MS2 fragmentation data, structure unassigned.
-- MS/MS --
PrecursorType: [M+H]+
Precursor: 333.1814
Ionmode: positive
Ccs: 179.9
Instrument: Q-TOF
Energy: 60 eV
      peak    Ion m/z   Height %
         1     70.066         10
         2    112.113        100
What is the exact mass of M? 332.1736. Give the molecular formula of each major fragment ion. 112.113 C7H14N+, 70.066 C4H8N+. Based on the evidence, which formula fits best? C18H24N2O4. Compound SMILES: O=C(CN1CCC(C)CC1)N1CCOc2ccccc2C1C(=O)O.
